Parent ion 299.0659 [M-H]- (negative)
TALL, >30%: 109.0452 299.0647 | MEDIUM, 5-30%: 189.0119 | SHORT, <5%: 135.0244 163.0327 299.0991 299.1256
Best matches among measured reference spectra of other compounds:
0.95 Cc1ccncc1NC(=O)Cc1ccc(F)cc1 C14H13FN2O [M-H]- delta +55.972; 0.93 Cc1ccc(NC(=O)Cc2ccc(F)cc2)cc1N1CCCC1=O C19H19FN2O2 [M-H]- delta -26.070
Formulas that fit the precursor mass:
C16H13FN2OS (-0.3 ppm), C19H12N2S (+3.5 ppm), C11H8N8O3 (+4.1 ppm), C9H10F2N8S (+4.9 ppm); 27 CHNOPSFCl formulas within 5 ppm
From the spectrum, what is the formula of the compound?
C16H13FN2OS
Molecular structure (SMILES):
Cc1nc2ccc(NC(=O)Cc3ccc(F)cc3)cc2s1
Instrument:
Orbitrap ID-X
Energy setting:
NCE 20
